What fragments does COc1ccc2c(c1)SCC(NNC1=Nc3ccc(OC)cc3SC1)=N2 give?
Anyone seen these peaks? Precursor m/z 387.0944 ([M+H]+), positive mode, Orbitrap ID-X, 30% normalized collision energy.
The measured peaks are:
# m/z (Th), Relative intensity (%), assignment
166.032, 9.3, C8H8NOS+
193.043, 100.0, C9H9N2OS+
194.050, 4.8, C9H10N2OS+
220.054, 5.2, C10H10N3OS+
232.054, 9.7, C11H10N3OS+
233.062, 44.5, 
234.069, 4.0, C11H12N3OS+
264.026, 7.5, C11H10N3OS2+
387.094, 10.9, C18H19N4O2S2+
